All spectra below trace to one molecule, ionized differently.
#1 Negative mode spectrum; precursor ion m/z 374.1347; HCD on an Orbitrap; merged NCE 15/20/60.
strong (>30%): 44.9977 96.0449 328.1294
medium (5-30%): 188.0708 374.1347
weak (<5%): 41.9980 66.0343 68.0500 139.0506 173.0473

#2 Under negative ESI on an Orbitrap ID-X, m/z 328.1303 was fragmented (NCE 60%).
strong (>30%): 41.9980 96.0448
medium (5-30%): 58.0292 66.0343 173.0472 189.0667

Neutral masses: 329.1365 from 374.1347 as [M+HCOO]-, 329.1376 from 328.1303 as [M-H]-.
Question: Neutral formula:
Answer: C17H19N3O4
Question: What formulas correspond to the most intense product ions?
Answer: from the [M+HCOO]- precursor, 328.1294 C17H18N3O4-, 188.0708 C11H10NO2-, 173.0473 C10H7NO2-, 139.0506 C6H7N2O2-, 96.0449 C5H6NO-
Question: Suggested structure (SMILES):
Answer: O(C)c1cccc(N2CC(NC(=O)NCc3ccco3)CC2=O)c1
